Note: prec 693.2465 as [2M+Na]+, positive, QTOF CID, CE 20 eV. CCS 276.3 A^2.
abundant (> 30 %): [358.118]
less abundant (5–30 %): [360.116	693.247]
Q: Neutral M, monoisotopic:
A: 335.1288
Q: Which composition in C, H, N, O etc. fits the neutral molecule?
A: C18H22ClNO3
Q: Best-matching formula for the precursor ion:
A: C36H44Cl2N2NaO6+
